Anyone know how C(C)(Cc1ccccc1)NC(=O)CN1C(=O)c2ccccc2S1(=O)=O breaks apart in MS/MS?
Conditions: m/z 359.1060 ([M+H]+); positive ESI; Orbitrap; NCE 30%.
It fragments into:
Intense, >30%: m/z 91.054 / 196.006 / 119.085
Moderate, 5-30%: m/z 224.001
Faint, <5%: m/z 241.028 / 214.017 / 136.112
